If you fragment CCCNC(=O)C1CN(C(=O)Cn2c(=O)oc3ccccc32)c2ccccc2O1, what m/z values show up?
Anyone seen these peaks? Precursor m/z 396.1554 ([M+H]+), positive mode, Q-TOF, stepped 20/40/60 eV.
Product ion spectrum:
77.0385 36 C6H5+
104.0497 8 C7H6N+
134.0603 7 C8H8NO+
148.0396 100 C8H6NO2+
174.0550 4 C10H8NO2+
176.0346 13 C9H6NO3+
203.1180 2 C12H15N2O+
221.1287 7 C12H17N2O2+
233.1284 15 C13H17N2O2+
396.1562 17 C21H22N3O5+
